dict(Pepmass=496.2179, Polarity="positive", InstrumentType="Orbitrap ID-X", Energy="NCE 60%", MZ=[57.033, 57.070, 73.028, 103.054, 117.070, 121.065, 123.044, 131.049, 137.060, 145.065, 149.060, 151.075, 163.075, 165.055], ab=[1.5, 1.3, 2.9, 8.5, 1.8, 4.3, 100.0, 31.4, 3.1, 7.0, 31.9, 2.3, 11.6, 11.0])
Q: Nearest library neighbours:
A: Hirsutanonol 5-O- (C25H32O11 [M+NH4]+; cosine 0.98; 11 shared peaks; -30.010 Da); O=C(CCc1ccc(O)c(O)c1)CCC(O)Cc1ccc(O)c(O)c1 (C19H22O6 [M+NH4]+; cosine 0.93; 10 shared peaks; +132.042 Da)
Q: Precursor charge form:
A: [M+NH4]+
Q: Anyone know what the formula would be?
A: C24H30O10
Q: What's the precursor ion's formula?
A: C24H34NO10+
Q: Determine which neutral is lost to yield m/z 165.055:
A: C15H25NO7
Q: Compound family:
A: Phenylpropanoids and polyketides > Diarylheptanoids > Linear diarylheptanoids
Q: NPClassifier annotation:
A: Shikimates and Phenylpropanoids / Diarylheptanoids
Q: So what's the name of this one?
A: Oregonin
Q: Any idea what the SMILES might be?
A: O=C(CCc1ccc(O)c(O)c1)CC(CCc1ccc(O)c(O)c1)OC1OCC(O)C(O)C1O
Q: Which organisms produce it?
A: Alnus hirsuta, Alnus japonica, among others
